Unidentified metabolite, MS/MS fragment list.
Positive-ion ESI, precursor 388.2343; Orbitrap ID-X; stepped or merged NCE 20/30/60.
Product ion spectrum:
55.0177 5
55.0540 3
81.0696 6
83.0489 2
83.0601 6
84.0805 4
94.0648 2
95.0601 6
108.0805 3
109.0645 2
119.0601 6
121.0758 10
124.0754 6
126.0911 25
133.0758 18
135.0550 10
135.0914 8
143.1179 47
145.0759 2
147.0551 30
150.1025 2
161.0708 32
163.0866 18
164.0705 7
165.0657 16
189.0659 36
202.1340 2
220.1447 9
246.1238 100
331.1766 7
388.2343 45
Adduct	[M+H]+
Formula	C20H29N5O3
Smiles	Cn1cncc1C1C(C(=O)N2CCCC(CC(N)=O)C2)CCC(=O)N1C1CC1
